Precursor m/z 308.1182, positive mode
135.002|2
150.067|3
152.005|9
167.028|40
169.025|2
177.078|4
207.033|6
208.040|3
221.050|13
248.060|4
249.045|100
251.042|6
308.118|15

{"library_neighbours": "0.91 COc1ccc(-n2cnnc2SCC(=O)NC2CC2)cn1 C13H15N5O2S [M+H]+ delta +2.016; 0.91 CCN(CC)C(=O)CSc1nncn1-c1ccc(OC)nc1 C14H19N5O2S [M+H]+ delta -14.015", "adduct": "[M+H]+", "formula": "C13H17N5O2S", "groups": "amide, methoxy, thioether, pyridine", "smiles": "c1(SCC(=O)NC(C)C)nncn1-c1ccc(OC)nc1", "name": "2-{[4-(6-methoxypyridin-3-yl)-4H-1,2,4-triazol-3-yl]sulfanyl}-N-(propan-2-yl)acetamide", "instrument": "Bruker timsTOF Pro 2", "collision_energy": "20/40/60 eV combined", "ccs": "174.6"}
